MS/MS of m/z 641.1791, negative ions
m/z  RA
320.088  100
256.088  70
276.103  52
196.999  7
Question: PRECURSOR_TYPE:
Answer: [2M-H]-
Question: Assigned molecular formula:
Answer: C15H13F2N3O3
Question: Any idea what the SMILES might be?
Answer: O=C(O)Cn1cc(NC(=O)C2CC2c2ccc(F)c(F)c2)cn1
Question: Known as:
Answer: 2-{4-[2-(3,4-difluorophenyl)cyclopropaneamido]-1H-pyrazol-1-yl}acetic acid
Question: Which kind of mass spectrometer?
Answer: Bruker timsTOF Pro 2
Question: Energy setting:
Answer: 40 eV
Question: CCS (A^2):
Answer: 242.8
